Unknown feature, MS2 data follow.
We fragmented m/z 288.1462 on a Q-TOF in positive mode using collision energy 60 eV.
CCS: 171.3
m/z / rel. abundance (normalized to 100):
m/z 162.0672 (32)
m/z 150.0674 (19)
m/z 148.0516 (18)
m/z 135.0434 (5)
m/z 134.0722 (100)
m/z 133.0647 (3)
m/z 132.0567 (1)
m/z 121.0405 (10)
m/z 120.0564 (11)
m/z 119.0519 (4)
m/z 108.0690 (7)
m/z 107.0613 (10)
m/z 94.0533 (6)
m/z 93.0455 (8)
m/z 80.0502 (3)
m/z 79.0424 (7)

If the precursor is [M+H]+, then M = 288.1462 - 1.0073 = 287.1389 Da.
18 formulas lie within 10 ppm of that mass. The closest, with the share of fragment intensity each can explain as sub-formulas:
C11H18FN5O3 -1.5 ppm, 79%
C14H17N5O2 +2.4 ppm, 100%
C12H22N3O3P -3.3 ppm, 79%
C9H18ClN9 +5.4 ppm, 84%
C11H21N5O2S -9.3 ppm, 79%
best_formula=C14H17N5O2 ppm_error=+2.4 rdbe=9
Taking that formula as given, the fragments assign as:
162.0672 C8H8N3O+, loss of C6H10N2O
150.0674 C7H8N3O+, loss of C7H10N2O
148.0516 C7H6N3O+, loss of C7H12N2O
134.0722 C7H8N3+, loss of C7H10N2O2
120.0564 C6H6N3+, loss of C8H12N2O2
Which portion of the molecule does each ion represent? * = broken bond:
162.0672 *Cn1c(=O)n(C)c2ccncc21
150.0674 *n1c(=O)n(C)c2ccncc21
148.0516 *n1c(=O)n(C)c2ccncc21
Name: 1-methyl-3-{[3-(2-methylpropyl)-1,2,4-oxadiazol-5-yl]methyl}-1H,2H,3H-imidazo[4,5-c]pyridin-2-one; Formula: C14H17N5O2; SMILES: Cn1c(=O)n(Cc2nc(CC(C)C)no2)c2cnccc21
